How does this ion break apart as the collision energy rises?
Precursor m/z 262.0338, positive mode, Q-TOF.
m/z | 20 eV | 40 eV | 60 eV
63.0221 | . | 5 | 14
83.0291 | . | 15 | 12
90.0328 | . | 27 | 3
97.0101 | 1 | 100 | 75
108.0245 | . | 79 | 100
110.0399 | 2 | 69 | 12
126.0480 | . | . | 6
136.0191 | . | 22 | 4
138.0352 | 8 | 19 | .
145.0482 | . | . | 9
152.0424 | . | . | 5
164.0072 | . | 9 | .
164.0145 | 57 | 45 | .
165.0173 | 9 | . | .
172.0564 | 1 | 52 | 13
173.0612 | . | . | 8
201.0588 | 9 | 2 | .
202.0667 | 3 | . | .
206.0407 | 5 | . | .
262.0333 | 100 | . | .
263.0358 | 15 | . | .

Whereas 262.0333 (C13H9FNO2S+) is the most intense fragment under gentle conditions, 108.0245 (C6H3FN+) prevails under harsh ones.
1. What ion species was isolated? [M+H-CH3OH]+
2. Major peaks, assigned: 164.0145 C8H3FNO2+, 138.0352 C7H5FNO+, 136.0191 C7H3FNO+, 110.0399 C6H5FN+, 108.0245 C6H3FN+, 97.0101 C5H5S+, 90.0328 C6H4N+
3. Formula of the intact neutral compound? C14H12FNO3S
4. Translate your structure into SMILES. COC(=O)c1ccc(F)c(NC(=O)Cc2cccs2)c1
5. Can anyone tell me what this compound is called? methyl 4-fluoro-3-[2-(thiophen-2-yl)acetamido]benzoate
